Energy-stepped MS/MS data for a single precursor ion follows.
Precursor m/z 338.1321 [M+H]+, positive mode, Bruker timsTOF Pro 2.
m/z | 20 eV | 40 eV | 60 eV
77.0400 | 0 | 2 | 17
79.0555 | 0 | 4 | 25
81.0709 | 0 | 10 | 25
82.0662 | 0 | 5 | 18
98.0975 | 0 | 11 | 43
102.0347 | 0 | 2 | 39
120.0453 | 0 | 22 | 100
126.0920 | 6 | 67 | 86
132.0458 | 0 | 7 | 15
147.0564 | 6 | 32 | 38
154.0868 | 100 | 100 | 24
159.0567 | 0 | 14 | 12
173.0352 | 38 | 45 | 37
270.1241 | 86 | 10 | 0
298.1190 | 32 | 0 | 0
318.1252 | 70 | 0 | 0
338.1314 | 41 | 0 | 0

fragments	318.1252 C16H17FN3O3+; 298.1190 C16H16N3O3+; 270.1241 C15H16N3O2+; 126.0920 C7H12NO+; 98.0975 C6H12N+; 82.0662 C5H8N+; 81.0709 C6H9+
formula	C16H17F2N3O3
smiles	O=C1NCCCCC1Cc1nc(-c2ccccc2OC(F)F)no1
